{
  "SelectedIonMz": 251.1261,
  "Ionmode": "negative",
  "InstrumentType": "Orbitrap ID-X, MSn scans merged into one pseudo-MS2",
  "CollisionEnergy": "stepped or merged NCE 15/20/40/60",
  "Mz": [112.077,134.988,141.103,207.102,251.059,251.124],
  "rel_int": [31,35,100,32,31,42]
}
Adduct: [M-H]-
Neutral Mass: 252.1335
Candidate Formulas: C10H16N6O2 (-0.4 ppm), C10H24N2OS2 (+1.5 ppm), C15H18F2O (+3.2 ppm), C9H20N2O6 (+4.9 ppm); 6 CHNOPSFCl formulas within 5 ppm
Formula: C10H16N6O2
Precursor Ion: C10H15N6O2-
Smiles: CC(C)C1C(=O)NCCN1C(=O)Cn1cnnn1
